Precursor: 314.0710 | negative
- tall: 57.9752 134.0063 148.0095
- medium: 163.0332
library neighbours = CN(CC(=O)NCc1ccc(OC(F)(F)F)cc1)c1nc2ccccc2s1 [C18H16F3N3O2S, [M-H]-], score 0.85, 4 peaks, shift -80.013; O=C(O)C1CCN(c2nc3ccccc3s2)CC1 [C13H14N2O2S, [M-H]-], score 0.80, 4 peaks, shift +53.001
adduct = [M-H]-
formula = C14H13N5O2S
groups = carboxylic acid, benzene ring, pyrrolidine, thiazole
smiles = n1nc(C(=O)O)cn1C1CCN(c2nc3ccccc3s2)C1
instrument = Orbitrap ID-X
collision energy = 60% (normalized)
